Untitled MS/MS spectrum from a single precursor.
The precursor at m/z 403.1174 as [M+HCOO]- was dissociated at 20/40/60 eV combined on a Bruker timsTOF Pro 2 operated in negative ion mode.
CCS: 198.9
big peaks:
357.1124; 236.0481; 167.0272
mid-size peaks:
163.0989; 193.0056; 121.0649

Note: [M+HCOO]- assumed; M = 403.1174 - 44.9982 = 358.1192 Da.
Entry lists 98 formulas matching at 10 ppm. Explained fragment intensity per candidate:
C16H15FN6O3 +0.6 ppm, 100%
C17H19N4O3P -0.8 ppm, 100%
C13H20Cl2N8 +1.1 ppm, 100%
C18H19ClN4O2 -1.3 ppm, 100%
Fragments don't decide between C18H19ClN4O2 and C13H20Cl2N8 here. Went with C18H19ClN4O2 (-1.3 ppm, RDBE 11).
Fragment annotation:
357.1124 C18H18ClN4O2-, loss of formic acid from the adduct (CH2O2)
236.0481 C12H11ClNO2-, loss of C7H9N3O2
193.0056 C10H6ClO2-, loss of C9H14N4O2
167.0272 C9H8ClO-, loss of C10H12N4O3
163.0989 C8H11N4-, loss of C11H9ClO4
121.0649 C8H9O-, loss of C11H11ClN4O3
Taken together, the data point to 7-(6-chloro-3,4-dihydro-2H-1-benzopyran-4-carbonyl)-3-cyclopropyl-5H,6H,7H,8H-[1,2,4]triazolo[4,3-a]pyrazine (C18H19ClN4O2; O=C(C1CCOc2ccc(Cl)cc21)N1CCn2c(nnc2C2CC2)C1).
